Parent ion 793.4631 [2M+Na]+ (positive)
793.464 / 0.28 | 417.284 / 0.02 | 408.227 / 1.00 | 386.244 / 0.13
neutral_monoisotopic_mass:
385.2365
Molecular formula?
C22H31N3O3
Best-matching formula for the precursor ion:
C44H62N6NaO6+
Identify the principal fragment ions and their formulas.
408.227 C22H31N3NaO3+
Which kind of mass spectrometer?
Bruker timsTOF Pro 2
CE:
20 eV
Collision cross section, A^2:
280.6
